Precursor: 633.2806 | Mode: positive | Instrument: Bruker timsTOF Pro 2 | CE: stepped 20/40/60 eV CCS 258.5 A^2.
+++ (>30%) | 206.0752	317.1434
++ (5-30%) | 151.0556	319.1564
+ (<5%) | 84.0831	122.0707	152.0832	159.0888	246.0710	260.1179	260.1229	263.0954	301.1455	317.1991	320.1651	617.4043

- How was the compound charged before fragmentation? [2M+H]+
- State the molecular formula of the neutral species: C16H20N4OS
- Which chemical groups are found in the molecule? amide; secondary amine; benzene ring
- Give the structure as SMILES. Cc1ccc(Cc2nnc(NC(=O)CNCC3CC3)s2)cc1
